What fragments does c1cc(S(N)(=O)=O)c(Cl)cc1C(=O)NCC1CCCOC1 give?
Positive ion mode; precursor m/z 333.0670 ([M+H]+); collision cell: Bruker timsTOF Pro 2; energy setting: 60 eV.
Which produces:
STRONG, > 30 %	154.9915 154.0061 [C7H5ClNO+] 126.9951 108.9846 [C6H2Cl+] 99.0002
MEDIUM, 5–30 %	217.9681 [C7H5ClNO3S+] 172.9463 [C6H2ClO2S+] 142.9903 126.0112 [C6H5ClN+] 91.0184 90.0345 [C6H4N+] 72.9852
